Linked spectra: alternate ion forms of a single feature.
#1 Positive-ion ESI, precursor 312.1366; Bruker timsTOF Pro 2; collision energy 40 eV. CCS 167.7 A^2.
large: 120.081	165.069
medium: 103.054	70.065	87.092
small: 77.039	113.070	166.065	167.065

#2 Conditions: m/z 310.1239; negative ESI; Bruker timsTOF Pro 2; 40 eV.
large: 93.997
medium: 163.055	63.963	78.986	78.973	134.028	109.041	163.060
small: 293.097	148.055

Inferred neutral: 311.1293 from 312.1366 as [M+H]+; 311.1312 from 310.1239 as [M-H]-
FORMULA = C14H21N3O3S
FRAGMENTS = from the [M+H]+ precursor, 165.069 C5H13N2O2S+; 120.081 C8H10N+; 103.054 C8H7+; 87.092 C4H11N2+; 70.065 C4H8N+
SMILES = CS(=O)(=O)NC1CCN(C(=O)C(N)Cc2ccccc2)C1
